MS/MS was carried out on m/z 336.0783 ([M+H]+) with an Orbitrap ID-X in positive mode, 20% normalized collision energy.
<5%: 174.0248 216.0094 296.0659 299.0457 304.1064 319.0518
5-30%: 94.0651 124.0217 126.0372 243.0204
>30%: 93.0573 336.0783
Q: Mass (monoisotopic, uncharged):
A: 335.0704
Q: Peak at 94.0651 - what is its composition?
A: C6H8N+
Q: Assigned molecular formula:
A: C16H12F3N3S
Q: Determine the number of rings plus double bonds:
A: 11
Q: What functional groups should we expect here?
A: aniline nitrogen, nitrile, thioether, benzene ring, trifluoromethyl
Q: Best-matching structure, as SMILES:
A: c1cc(N)ccc1SC(N)=C(C#N)c1ccccc1C(F)(F)F
